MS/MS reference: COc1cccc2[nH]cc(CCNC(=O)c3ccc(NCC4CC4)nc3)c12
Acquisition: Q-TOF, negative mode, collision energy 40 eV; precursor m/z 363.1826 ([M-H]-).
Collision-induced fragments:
strong (>30%): 145.0537 157.0535
medium (5-30%): 144.0454 190.0986
CCS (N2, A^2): 197.0
